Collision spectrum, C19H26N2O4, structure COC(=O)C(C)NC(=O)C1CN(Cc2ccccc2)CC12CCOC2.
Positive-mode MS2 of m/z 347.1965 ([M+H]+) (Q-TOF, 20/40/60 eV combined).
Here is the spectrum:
strong (>30%): 91.0546 [C7H7+] 347.1970 [C19H27N2O4+]
medium (5-30%): 244.1335 [C15H18NO2+] 255.1343 [C12H19N2O4+]
weak (<5%): 120.0809 [C8H10N+] 126.0917 [C7H12NO+] 134.0969 [C9H12N+] 152.0710 [C8H10NO2+] 195.1134 [C10H15N2O2+]
